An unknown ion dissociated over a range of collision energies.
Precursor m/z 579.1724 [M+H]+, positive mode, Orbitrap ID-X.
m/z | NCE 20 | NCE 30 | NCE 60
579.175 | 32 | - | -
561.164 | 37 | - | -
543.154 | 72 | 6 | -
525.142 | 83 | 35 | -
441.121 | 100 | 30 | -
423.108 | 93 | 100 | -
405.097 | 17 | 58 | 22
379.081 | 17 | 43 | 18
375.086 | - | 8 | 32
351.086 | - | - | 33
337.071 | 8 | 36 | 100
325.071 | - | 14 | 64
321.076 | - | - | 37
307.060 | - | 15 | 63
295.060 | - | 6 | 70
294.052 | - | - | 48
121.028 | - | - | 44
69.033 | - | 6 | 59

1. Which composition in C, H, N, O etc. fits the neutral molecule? C27H30O14
2. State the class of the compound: Phenylpropanoids and polyketides / Flavonoids
3. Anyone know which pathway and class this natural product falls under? Shikimates and Phenylpropanoids; Flavonoids
4. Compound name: Isoviolanthin
5. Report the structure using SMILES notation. CC1OC(c2c(O)c(C3OC(CO)C(O)C(O)C3O)c3oc(-c4ccc(O)cc4)cc(=O)c3c2O)C(O)C(O)C1O
